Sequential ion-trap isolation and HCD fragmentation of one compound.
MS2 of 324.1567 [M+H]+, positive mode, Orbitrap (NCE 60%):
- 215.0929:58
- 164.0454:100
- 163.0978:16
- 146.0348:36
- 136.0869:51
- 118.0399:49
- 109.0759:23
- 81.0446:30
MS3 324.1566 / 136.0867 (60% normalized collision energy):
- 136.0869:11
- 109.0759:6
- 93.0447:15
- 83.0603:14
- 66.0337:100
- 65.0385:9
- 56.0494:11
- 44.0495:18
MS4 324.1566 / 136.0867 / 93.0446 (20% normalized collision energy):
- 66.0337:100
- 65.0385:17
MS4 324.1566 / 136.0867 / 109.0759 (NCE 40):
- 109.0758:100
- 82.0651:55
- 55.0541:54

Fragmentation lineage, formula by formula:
C16H18N7O+, minus C9H8N4O gives C7H10N3+, minus C2H5N gives C5H5N2+
C16H18N7O+, minus C9H8N4O gives C7H10N3+, minus CHN gives C6H9N2+
formula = C16H17N7O
smiles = Cc1cncnc1N1CCN(C(=O)c2ccc3nccn3n2)CC1
